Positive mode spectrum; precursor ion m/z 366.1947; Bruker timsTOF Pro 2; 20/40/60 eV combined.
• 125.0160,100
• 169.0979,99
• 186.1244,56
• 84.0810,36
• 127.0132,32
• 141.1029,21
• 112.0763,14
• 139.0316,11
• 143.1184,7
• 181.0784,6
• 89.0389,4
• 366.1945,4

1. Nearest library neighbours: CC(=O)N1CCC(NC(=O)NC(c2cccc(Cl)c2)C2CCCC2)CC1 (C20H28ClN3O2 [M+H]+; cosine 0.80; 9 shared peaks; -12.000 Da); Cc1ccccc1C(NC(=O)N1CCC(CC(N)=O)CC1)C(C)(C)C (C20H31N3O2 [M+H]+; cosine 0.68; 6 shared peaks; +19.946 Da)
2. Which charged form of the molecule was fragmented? [M+H]+
3. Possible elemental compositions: C19H28ClN3O2 (+1.1 ppm), C17H33ClNO3P (-3.4 ppm), C20H23N5O2 (+6.2 ppm), C13H27N5O7 (-9.9 ppm); 43 CHNOPSFCl formulas within 10 ppm
4. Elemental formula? C19H28ClN3O2
5. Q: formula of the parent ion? C19H29ClN3O2+
6. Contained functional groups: amide, urea, benzene ring, piperidine, aryl chloride
7. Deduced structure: O=C(NC)C1CCCN(C(=O)NC(CC(C)C)c2ccc(Cl)cc2)C1
